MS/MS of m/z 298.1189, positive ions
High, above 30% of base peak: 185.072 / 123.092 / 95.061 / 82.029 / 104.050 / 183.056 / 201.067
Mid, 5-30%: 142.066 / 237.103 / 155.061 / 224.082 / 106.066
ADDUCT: [M+H]+
FORMULA: C16H15N3O3
PRECURSOR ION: C16H16N3O3+
SMILES: O=C(O)C1CCCN1C(=O)c1cnc(-c2ccccc2)nc1
INSTRUMENT: Bruker timsTOF Pro 2
COLLISION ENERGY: 40 eV
CCS: 170.9
